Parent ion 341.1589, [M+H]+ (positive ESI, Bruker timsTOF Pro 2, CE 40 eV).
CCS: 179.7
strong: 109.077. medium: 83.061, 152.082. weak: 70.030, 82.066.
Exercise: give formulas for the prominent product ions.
152.082 C7H10N3O+, 109.077 C6H9N2+, 83.061 C4H7N2+
The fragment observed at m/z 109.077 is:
C6H9N2+
Which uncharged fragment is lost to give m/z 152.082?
C9H10F3N
Formula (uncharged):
C16H19F3N4O
Hydrogen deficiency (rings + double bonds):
8
Which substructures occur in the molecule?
urea, benzene ring, pyrazole, trifluoromethyl
Structure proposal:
CC(NC(=O)NCC(c1ccccc1)C(F)(F)F)c1cnn(C)c1
